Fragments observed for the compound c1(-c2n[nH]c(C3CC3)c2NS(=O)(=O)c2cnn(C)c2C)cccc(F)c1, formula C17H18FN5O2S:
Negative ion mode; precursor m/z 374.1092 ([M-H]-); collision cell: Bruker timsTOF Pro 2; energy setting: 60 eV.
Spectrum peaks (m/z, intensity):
80.038;4 C4H4N2-
93.046;4 C5H5N2-
94.054;9
95.062;100
159.024;9 C5H7N2O2S-
